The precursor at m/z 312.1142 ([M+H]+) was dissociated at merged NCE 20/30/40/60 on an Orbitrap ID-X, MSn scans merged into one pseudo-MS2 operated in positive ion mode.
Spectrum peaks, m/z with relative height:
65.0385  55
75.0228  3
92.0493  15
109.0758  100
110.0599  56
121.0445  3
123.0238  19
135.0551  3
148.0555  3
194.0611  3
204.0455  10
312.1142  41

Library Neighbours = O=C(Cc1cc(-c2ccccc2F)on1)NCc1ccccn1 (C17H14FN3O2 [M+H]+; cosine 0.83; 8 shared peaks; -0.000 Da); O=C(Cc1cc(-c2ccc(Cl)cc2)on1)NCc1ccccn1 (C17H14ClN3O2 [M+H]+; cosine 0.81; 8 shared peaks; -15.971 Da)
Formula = C17H14FN3O2
Fragments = 204.0455 C11H7FNO2+; 109.0758 C6H9N2+; 92.0493 C6H6N+
Smiles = Cc1cccnc1NC(=O)Cc1cc(-c2ccccc2F)on1
